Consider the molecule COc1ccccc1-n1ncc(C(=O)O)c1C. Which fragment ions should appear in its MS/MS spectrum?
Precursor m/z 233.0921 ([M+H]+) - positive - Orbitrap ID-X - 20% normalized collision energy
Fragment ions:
m/z (Th) & relative abundance & Ion \\
174.0786 & 4 & C10H10N2O+ \\
189.1021 & 13 & C11H13N2O+ \\
233.0919 & 100 & C12H13N2O3+ \\
